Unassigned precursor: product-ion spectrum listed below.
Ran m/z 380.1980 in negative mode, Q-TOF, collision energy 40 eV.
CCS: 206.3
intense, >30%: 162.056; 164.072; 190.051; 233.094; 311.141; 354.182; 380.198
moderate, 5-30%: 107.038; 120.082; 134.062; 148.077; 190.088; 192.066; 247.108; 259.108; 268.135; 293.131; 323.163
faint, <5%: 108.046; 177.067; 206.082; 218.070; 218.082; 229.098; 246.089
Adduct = [M-H]-
Formula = C22H27N3O3
Smiles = CCC(=O)Nc1ccc(O)c(C(=O)N2CCN(c3cccc(C)c3C)CC2)c1
Name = N-{3-[4-(2,3-dimethylphenyl)piperazine-1-carbonyl]-4-hydroxyphenyl}propanamide
